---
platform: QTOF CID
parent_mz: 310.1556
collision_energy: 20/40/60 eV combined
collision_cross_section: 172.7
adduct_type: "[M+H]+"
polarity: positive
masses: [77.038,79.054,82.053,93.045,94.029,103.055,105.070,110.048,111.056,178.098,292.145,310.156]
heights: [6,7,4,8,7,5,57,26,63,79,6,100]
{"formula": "C18H19N3O2", "smiles": "Cc1ccc(CC(=O)Nc2ncccc2OCCCC#N)cc1"}
